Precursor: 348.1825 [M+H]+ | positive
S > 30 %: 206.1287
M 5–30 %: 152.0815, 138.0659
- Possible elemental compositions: C17H22FN5O2 (-1.5 ppm), C12H22F5N5O (+2.2 ppm), C14H28F3NO3S (+2.9 ppm), C20H29NS2 (+3.1 ppm); 21 CHNOPSFCl formulas within 5 ppm
- Neutral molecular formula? C17H22FN5O2
- Proposed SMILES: CCc1ncnc(OCC2CCN(c3nccc(OC)n3)CC2)c1F
- Instrument: Orbitrap ID-X
- Collision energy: NCE 30
